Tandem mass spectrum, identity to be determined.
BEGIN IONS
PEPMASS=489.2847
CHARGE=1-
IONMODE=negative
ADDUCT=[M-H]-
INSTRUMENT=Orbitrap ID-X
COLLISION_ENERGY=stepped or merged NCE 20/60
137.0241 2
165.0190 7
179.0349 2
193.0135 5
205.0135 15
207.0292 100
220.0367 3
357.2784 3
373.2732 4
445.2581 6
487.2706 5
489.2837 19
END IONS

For [M-H]- the neutral molecule weighs 489.2847 + 1.0073 = 490.2920.
Accurate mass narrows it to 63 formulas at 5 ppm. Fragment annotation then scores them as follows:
C27H37F3N4O +0.1 ppm, 89%
C26H44F2O4S -1.8 ppm, 100%
C28H42O7 -2.2 ppm, 100%
C24H38F4N4O2 -2.3 ppm, 90%
C23H39N8O2P -2.8 ppm, 92%
Tie-break: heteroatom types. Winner C28H42O7 (-2.2 ppm, RDBE 8); runner-up C26H44F2O4S needs more element kinds.
How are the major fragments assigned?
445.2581 C26H37O6-, loss of C2H4O
373.2732 C24H37O3-, loss of C4H4O4
220.0367 C11H8O5-, loss of C17H33O2
207.0292 C10H7O5-, loss of C18H34O2
205.0135 C10H5O5-, loss of C18H36O2
193.0135 C9H5O5-, loss of C19H36O2
165.0190 C8H5O4-, loss of C20H36O3
Assigned: Macrocarpal J / C28H42O7 / CC(C)CC(c1c(O)c(C=O)c(O)c(C=O)c1O)C1CCC(C)(O)C2CC(C(C)(C)O)CCC12C
Chemical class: Lipids and lipid-like molecules > Prenol lipids > Sesquiterpenoids
